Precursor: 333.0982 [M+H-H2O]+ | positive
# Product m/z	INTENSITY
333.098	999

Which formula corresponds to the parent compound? C18H14N4O4
Elemental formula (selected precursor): C18H13N4O3+
Instrument: Orbitrap ID-X
CE: NCE 20%
